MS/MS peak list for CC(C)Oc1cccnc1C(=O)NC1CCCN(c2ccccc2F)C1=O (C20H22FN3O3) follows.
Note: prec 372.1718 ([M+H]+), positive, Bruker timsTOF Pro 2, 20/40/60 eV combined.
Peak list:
strong (>30%): 164.0876 [C10H11FN+] 209.1091 [C11H14FN2O+] 330.1261 [C17H17FN3O3+]
medium (5-30%): 94.0295 122.0406 [C7H5FN+] 124.0564 [C7H7FN+] 191.0988 [C11H12FN2+] 372.1729 [C20H23FN3O3+]
